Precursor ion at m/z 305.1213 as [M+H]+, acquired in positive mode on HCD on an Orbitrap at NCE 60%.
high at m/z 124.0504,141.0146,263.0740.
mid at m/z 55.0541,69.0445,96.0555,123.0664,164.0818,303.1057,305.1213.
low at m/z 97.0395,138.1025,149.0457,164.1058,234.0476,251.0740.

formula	C15H14F2N4O
groups	amide, aniline nitrogen, benzene ring, pyrrolidine, pyrimidine, aryl fluoride
name	3,5-DIFLUORO-N-[2-(PYRROLIDIN-1-YL)PYRIMIDIN-5-YL]BENZAMIDE
smiles	O=C(Nc1cnc(N2CCCC2)nc1)c1cc(F)cc(F)c1
